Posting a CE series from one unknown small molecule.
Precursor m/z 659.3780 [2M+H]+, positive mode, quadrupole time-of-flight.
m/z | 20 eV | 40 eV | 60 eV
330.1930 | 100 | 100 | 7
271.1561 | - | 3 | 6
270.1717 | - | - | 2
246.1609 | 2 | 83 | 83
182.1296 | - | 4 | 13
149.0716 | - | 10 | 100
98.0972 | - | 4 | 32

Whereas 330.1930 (C17H24N5O2+) is the most intense fragment under gentle conditions, 149.0716 (C8H9N2O+) prevails under harsh ones.
Question: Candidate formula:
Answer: C17H23N5O2
Question: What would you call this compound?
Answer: 3-[2-(5-methyl-1,2,4-oxadiazol-3-yl)azepane-1-carbonyl]-4,5,6,7-tetrahydro-2H-indazole
Question: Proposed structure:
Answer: Cc1nc(C2CCCCCN2C(=O)c2[nH]nc3c2CCCC3)no1
